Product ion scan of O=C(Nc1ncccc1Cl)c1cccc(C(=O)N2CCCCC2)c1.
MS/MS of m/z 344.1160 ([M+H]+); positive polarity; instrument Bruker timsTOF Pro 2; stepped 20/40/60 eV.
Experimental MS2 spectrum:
**DOMINANT** 344.1170 133.0290 216.1027
**INTERMEDIATE** 105.0342 259.0277 326.1062 77.0395
**MINOR** 111.9955 146.0607 112.0763 188.1074
CCS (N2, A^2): 186.2
